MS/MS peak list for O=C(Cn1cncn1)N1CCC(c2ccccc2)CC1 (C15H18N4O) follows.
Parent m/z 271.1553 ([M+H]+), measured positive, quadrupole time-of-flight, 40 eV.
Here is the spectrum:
• 70.0654; 54 <C4H8N+>
• 82.0390; 3 <C3H4N3+>
• 84.0807; 38 <C5H10N+>
• 91.0544; 52 <C7H7+>
• 103.0545; 46 <C8H7+>
• 105.0705; 3 <C8H9+>
• 110.0350; 4 <C4H4N3O+>
• 115.0543; 15 <C9H7+>
• 117.0704; 47 <C9H9+>
• 129.0706; 11 <C10H9+>
• 131.0862; 69 <C10H11+>
• 155.0855; 6
• 160.1130; 56 <C11H14N+>
• 174.1279; 100 <C12H16N+>
• 202.1248; 5 <C13H16NO+>
• 271.1555; 6 <C15H19N4O+>
